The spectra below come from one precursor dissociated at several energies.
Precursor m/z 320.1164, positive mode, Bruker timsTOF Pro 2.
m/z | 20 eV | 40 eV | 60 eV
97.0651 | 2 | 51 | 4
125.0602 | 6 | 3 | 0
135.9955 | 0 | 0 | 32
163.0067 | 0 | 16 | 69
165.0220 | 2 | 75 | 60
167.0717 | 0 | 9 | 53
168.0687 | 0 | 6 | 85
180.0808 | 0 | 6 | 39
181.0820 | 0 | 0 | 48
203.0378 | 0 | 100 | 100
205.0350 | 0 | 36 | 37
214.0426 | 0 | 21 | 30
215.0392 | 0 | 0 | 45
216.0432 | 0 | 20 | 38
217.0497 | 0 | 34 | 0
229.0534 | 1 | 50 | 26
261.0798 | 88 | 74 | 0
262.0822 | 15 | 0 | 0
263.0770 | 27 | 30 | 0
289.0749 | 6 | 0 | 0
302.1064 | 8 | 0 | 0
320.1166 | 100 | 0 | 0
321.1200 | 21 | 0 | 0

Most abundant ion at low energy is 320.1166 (C16H19ClN3O2+); at high energy it is 203.0378 (C11H8ClN2+).
1. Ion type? [M+H]+
2. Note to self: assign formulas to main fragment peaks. 261.0798 C14H14ClN2O+; 229.0534 C13H10ClN2+; 215.0392 C12H8ClN2+; 214.0426 C13H9ClN+; 203.0378 C11H8ClN2+; 168.0687 C11H8N2+; 165.0220 C8H6ClN2+; 163.0067 C8H4ClN2+
3. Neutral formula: C16H18ClN3O2
4. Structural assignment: CNC(=O)C12CCOCC1CN(c1cc(Cl)ccc1C#N)C2
